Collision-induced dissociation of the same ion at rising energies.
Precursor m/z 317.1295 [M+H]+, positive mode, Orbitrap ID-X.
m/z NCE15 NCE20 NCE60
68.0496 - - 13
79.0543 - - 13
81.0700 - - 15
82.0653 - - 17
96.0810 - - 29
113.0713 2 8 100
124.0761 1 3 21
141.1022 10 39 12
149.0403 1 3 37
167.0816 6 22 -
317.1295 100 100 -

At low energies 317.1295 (C17H18FN2O3+) dominates the spectrum; 113.0713 (C5H9N2O+) does so at high energies.
{"fragments": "167.0816 C8H11N2O2+; 149.0403 C9H6FO+; 141.1022 C7H13N2O+; 124.0761 C7H10NO+; 113.0713 C5H9N2O+; 96.0810 C6H10N+; 82.0653 C5H8N+; 81.0700 C6H9+", "formula": "C17H17FN2O3", "smiles": "O=C1CC2(CCN(C(=O)Cc3coc4cc(F)ccc34)C2)CN1"}
